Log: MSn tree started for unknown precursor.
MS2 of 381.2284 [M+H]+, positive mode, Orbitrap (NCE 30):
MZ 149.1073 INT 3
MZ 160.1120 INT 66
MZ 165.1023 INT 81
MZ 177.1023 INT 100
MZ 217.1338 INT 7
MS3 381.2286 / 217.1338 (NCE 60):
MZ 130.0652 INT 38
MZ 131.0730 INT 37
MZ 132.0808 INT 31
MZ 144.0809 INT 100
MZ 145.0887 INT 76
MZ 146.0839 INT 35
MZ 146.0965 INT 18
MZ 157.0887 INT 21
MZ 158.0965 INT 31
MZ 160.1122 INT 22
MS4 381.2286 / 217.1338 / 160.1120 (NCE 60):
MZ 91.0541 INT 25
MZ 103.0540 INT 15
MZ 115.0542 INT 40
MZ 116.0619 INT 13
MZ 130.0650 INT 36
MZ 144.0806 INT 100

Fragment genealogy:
C22H29N4O2+, minus C9H12N2O gives C13H17N2O+, minus C2H3NO gives C11H14N+
{"formula": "C22H28N4O2", "smiles": "CN(C)c1ccc(C2(C(=O)NCc3cccnc3N3CCOCC3)CC2)cc1"}
